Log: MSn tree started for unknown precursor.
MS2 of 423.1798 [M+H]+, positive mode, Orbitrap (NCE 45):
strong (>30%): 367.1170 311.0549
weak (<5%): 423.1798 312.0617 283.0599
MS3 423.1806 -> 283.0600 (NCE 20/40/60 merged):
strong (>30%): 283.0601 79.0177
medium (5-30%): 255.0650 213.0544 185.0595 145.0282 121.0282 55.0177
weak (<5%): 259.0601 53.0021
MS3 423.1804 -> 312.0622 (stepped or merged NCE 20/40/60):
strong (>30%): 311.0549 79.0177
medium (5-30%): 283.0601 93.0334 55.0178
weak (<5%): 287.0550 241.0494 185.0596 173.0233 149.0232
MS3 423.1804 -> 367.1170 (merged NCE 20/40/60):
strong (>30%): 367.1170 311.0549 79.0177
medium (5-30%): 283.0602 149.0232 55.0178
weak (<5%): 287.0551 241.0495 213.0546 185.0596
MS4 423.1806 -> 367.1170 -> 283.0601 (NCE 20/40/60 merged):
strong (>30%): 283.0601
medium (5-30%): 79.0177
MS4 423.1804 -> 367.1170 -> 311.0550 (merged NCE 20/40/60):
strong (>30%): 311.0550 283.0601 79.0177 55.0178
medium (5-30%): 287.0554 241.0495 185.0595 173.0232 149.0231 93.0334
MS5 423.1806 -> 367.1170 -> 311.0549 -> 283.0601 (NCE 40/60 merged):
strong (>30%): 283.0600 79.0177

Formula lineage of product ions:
C25H27O6+ -(C9H16O)-> C16H11O5+
C25H27O6+ -(C8H15)-> C17H12O6+
C25H27O6+ -(C4H8)-> C21H19O6+ -(C5H8O)-> C16H11O5+
C25H27O6+ -(C4H8)-> C21H19O6+ -(C4H8)-> C17H11O6+ -(CO)-> C16H11O5+
Which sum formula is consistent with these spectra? C25H26O6. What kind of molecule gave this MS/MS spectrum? Phenylpropanoids and polyketides / Flavonoids. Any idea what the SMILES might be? CC(C)=CCc1cc(-c2cc(=O)c3c(O)cc(O)c(CC=C(C)C)c3o2)cc(O)c1O. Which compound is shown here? Epimedokoreanin B.
